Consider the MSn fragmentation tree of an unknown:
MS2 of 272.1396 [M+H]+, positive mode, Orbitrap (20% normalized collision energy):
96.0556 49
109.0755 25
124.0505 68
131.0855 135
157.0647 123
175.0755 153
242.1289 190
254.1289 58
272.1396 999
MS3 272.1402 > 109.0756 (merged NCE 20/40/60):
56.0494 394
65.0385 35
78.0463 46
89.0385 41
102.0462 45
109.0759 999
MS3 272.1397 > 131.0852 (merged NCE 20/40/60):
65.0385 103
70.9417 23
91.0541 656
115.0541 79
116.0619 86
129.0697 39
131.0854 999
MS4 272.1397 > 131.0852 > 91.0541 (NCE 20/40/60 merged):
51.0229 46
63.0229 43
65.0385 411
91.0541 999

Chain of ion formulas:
C15H18N3O2+ -(C5H7N3O2)-> C10H11+ -(C3H4)-> C7H7+
From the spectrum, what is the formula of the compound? C15H17N3O2. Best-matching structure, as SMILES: Cn1cc(NC(=O)c2cccc(C3CCOC3)c2)cn1.
